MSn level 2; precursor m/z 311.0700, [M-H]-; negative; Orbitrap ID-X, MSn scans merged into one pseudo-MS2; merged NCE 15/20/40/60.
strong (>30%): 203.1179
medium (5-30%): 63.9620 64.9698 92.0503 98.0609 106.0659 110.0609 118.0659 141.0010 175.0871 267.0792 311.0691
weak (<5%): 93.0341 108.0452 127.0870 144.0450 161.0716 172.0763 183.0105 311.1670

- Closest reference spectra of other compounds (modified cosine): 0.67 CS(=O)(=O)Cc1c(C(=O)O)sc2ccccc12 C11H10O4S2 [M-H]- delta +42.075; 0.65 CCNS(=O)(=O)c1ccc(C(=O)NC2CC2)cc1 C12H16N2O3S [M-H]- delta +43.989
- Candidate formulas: C8H16F4N2O4S (+1.9 ppm), C13H16N2O5S (-2.3 ppm), C13H22ClFOS2 (-3.8 ppm), C13H13F5O3 (-3.9 ppm); 35 CHNOPSFCl formulas within 5 ppm
- Write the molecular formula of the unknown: C13H16N2O5S
- Losses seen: CO2 (carbon dioxide) to 267.0792
- Detected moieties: carboxylic acid, amide, sulfonamide, benzene ring, pyrrolidine
- SMILES: CNC(=O)C1CCCN1S(=O)(=O)c1ccccc1C(=O)O
